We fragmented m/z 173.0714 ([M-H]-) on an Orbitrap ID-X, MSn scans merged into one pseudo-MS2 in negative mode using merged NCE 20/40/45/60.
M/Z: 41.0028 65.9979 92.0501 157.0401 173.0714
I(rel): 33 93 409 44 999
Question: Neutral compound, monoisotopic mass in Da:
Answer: 174.0793
Question: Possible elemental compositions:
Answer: C10H10N2O (-3.7 ppm), C5H10F4N2 (+3.8 ppm)
Question: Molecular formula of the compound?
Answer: C10H10N2O
Question: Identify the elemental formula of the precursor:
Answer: C10H9N2O-
Question: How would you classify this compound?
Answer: Pyrazolines
Question: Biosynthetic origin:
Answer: Alkaloids > Anthranilic acid alkaloids
Question: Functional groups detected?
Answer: lactam; benzene ring
Question: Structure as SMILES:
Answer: C1(C)=NN(c2ccccc2)C(=O)C1
Question: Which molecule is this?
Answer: edaravone
